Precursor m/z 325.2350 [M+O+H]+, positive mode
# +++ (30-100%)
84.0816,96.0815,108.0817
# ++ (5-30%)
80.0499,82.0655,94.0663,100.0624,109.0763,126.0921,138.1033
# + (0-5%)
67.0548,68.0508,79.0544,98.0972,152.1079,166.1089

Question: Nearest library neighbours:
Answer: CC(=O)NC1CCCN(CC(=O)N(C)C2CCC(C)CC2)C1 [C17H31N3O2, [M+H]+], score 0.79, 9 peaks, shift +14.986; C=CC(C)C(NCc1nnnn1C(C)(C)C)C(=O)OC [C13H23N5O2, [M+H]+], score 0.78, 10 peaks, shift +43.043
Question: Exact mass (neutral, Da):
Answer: 308.2325
Question: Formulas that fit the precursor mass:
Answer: C15H28N6O (+1.1 ppm), C17H34F2S (-6.9 ppm), C15H33FN2OS (+9.9 ppm); 11 CHNOPSFCl formulas within 10 ppm
Question: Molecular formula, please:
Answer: C15H28N6O
Question: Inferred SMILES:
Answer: CC(C)(C)n1nnnc1CNC1CCCC1N1CCC(O)C1
Question: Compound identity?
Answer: 1-[(1S,2R)-2-{[(1-tert-butyl-1H-1,2,3,4-tetrazol-5-yl)methyl]amino}cyclopentyl]pyrrolidin-3-ol
Question: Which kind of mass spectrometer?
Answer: Bruker timsTOF Pro 2
Question: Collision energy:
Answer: 60 eV
Question: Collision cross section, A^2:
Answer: 178.1
